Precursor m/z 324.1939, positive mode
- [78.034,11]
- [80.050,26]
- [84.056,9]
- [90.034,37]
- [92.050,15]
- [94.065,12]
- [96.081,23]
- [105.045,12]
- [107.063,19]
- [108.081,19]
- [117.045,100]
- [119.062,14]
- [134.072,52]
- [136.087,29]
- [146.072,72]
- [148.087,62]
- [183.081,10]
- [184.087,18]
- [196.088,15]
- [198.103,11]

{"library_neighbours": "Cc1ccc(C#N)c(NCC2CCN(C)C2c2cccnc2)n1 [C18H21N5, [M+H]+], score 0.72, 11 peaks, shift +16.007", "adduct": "[M+H]+", "neutral_mass": "323.1858", "candidate_formulas": "C17H21N7 (+2.4 ppm), C16H31ClFNS (+5.1 ppm), C16H25N3O4 (+6.6 ppm), C13H27ClFN5O (-6.8 ppm), C18H26FNO3 (-9.4 ppm); 25 CHNOPSFCl formulas within 10 ppm", "formula": "C17H21N7", "fragments": "148.087 C8H10N3+, 146.072 C8H8N3+, 136.087 C7H10N3+, 134.072 C7H8N3+, 117.045 C7H5N2+, 96.081 C6H10N+, 90.034 C6H4N+, 80.050 C5H6N+", "smiles": "Cc1nc(C2CN(C)CC23CN(c2ccc(C#N)c(C)n2)C3)n[nH]1", "instrument": "Bruker timsTOF Pro 2", "collision_energy": "60 eV", "ccs": "189.8"}
